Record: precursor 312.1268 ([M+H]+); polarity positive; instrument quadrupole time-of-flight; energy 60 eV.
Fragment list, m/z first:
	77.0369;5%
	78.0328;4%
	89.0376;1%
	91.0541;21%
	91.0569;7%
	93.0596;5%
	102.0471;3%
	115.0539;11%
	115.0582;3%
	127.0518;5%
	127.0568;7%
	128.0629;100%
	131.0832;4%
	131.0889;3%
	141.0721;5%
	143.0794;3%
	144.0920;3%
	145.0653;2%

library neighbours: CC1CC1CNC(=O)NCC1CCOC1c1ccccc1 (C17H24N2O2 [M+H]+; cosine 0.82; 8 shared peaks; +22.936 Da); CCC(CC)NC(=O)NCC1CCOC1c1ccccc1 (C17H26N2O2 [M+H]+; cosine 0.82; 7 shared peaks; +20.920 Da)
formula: C15H21NO4S
fragments: 128.0629 C10H8+; 115.0539 C9H7+; 91.0541 C7H7+
rdbe: 6
smiles: CCS(=O)(=O)CC(=O)NCC1CCOC1c1ccccc1
